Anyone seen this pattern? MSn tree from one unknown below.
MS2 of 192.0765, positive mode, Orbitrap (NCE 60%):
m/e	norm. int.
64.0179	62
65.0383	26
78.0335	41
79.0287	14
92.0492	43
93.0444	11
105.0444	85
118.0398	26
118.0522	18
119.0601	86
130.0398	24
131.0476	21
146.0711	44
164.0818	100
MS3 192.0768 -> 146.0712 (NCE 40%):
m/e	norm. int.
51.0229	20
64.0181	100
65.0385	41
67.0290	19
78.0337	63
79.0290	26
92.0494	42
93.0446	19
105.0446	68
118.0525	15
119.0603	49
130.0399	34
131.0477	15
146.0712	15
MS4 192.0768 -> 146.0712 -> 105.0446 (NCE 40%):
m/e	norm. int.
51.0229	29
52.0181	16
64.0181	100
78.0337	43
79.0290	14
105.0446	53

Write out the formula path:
C9H10N3O2+ -(CH2O2)-> C8H8N3+ -(C2H3N)-> C6H5N2+
{"adduct": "[M+H]+", "formula": "C9H9N3O2", "smiles": "Cc1nn(C)c2nc(C(=O)O)ccc12"}
